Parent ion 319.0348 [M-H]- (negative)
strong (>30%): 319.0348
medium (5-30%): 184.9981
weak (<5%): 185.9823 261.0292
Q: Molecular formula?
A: C15H10F2N2O2S
Q: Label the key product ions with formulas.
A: 184.9981 C7H3F2N2S-
Q: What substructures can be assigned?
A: amide; benzene ring; thiazole; aryl fluoride
Q: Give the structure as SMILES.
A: O=C(COc1ccccc1)Nc1nc2c(F)cc(F)cc2s1
Q: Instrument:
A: Orbitrap ID-X
Q: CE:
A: NCE 20
